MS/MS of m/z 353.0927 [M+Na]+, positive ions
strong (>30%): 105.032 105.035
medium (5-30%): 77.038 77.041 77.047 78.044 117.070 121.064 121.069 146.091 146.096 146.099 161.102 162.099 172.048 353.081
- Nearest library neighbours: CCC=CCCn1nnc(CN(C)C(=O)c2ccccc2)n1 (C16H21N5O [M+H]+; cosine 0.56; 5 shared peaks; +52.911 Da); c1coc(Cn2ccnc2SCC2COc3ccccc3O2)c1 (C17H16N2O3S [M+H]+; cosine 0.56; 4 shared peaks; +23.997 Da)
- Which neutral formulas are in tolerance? C17H18N2O3S (-1.0 ppm), C14H16F2N2O5 (+2.3 ppm), C14H20Cl2N4O (+6.2 ppm), C12H24FO5PS (-9.5 ppm); 74 CHNOPSFCl formulas within 10 ppm
- What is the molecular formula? C17H18N2O3S
- Notes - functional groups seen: amide; benzene ring; piperidine; thiazole
- Can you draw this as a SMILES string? O=C(c1ccc2c(c1)OCCO2)N1CCCCC1c1nccs1
- MS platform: Bruker timsTOF Pro 2
- CE: 40 eV
- Collision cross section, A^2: 186.2
